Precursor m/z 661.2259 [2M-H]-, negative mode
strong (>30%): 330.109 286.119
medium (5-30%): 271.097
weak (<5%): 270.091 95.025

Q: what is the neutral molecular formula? C16H17N3O5. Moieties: carboxylic acid; amide; methoxy; benzene ring; pyrimidine. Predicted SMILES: COC(C)(C(=O)O)C(=O)Nc1cccc(Cn2cccnc2=O)c1. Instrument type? Bruker timsTOF Pro 2. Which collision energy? 20 eV. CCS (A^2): 238.9.
